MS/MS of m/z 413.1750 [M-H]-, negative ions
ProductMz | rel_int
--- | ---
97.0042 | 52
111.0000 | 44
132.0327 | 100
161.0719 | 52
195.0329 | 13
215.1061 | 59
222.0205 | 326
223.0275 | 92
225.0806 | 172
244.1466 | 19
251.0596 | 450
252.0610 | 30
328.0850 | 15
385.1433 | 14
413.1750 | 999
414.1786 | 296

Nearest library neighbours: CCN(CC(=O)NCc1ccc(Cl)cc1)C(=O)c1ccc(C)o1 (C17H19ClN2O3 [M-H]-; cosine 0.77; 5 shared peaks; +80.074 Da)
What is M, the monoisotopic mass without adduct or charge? 414.1823
Candidate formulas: C22H27ClN4O2 (+0.1 ppm), C19H36ClFO2S2 (-1.6 ppm), C12H28ClFN10OS (-4.4 ppm), C28H24F2O (+6.7 ppm); 127 CHNOPSFCl formulas within 10 ppm
Neutral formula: C22H27ClN4O2
List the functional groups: amide; benzene ring; pyridine; piperidine; aryl chloride
Structure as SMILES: CCN(CC(=O)NCc1ccc(Cl)cc1)C(=O)c1cccnc1N1CCCCC1
Which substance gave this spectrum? N-[(4-chlorophenyl)methyl]-2-{N-ethyl-1-[2-(piperidin-1-yl)pyridin-3-yl]formamido}acetamide
Instrument: Bruker timsTOF Pro 2
CE: 20/40/60 eV combined
Collision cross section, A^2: 204.2
